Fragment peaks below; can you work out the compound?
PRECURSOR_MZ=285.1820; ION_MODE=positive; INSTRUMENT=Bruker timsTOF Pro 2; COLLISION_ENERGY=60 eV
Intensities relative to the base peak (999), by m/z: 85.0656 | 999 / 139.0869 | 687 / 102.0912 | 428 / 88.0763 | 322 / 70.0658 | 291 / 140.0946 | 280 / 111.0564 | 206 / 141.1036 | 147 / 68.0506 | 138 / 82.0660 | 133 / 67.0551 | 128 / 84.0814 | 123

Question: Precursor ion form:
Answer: [M+H]+
Question: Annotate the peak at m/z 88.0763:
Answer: C4H10NO+
Question: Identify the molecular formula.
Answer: C14H24N2O4
Question: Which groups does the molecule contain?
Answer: amide; lactam; methoxy
Question: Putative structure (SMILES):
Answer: COCCN1CCCN(C(=O)C2OCCC2C)CC1=O
Question: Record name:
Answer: 1-(2-methoxyethyl)-4-[(2S,3R)-3-methyloxolane-2-carbonyl]-1,4-diazepan-2-one
